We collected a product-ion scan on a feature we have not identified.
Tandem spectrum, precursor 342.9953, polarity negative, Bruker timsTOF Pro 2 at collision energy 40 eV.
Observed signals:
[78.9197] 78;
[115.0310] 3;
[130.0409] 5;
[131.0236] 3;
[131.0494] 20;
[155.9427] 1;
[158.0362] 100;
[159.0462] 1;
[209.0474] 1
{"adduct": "[M-H]-", "formula": "C13H9BrN6O", "smiles": "O=C(Nc1ccc(-n2cnnn2)cc1)c1cncc(Br)c1"}
